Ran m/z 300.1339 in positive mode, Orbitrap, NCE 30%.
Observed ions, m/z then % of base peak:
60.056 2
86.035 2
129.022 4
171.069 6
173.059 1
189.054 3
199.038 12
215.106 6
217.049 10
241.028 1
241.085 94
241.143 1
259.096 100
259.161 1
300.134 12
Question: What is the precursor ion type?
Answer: [M+H]+
Question: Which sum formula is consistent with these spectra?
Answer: C11H18ClN7O
Question: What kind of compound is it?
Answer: Diazines / Pyrazines
Question: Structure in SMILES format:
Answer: CCN(c1nc(N)c(C(=O)N=C(N)N)nc1Cl)C(C)C
Question: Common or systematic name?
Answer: EIPA
